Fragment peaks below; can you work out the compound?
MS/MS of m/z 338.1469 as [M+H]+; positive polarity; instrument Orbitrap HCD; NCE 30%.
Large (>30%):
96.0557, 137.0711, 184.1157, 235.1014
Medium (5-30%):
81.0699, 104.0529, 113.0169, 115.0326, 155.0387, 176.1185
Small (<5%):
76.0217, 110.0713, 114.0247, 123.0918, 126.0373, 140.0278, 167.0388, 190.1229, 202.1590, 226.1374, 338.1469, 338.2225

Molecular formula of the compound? C15H23N5S2
Any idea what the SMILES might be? Cc1cn2nc(NCC3(N4CCSCC4)CCCC3)sc2n1
